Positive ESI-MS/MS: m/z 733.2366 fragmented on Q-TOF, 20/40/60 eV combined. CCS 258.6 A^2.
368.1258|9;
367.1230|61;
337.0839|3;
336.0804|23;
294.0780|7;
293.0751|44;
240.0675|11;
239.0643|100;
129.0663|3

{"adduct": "[2M+H]+", "formula": "C19H18N4O2S", "fragments": "336.0804 C18H14N3O2S+; 293.0751 C17H13N2OS+; 239.0643 C14H11N2S+; 129.0663 C5H9N2O2+", "smiles": "CNC(=O)NC(=O)CCSc1nnc(-c2ccccc2)c2ccccc12"}
